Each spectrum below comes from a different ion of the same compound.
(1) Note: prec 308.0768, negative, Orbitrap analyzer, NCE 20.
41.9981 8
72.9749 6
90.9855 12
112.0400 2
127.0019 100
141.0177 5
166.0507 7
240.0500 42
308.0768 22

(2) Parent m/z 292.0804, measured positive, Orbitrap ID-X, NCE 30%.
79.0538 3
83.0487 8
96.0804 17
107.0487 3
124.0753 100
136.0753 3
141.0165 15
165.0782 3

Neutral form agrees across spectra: 309.0841 from 308.0768 as [M-H]-, 309.0837 from 292.0804 as [M+H-H2O]+.
{"formula": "C15H16FNO3S", "fragments": "from the [M-H]- precursor, 240.0500 C11H11FNO2S-, 166.0507 C8H8NO3-, 127.0019 C6H4FS-, 72.9749 C2HOS-, 41.9981 CNO-", "smiles": "CC(O)(CNC(=O)CSc1ccc(F)cc1)c1ccco1"}
